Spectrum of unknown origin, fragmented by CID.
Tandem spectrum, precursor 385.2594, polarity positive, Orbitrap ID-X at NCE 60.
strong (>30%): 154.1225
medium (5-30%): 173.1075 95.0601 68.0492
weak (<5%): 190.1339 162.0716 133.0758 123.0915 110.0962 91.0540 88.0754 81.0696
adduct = [M+H]+
formula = C22H32N4O2
smiles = Cn1nccc1C1=CC2CCC(C1)N2C(=O)CC1(N2CCOCC2)CCCC1
